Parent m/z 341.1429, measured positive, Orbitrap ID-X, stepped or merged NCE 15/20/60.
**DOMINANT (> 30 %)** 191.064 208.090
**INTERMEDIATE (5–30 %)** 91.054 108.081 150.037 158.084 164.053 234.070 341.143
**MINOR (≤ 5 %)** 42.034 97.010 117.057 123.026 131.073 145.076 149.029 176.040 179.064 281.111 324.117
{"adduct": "[M+H]+", "formula": "C18H20N4OS", "smiles": "Cn1cc(-c2ccc(CCNC(=O)NCc3ccccc3)s2)cn1"}
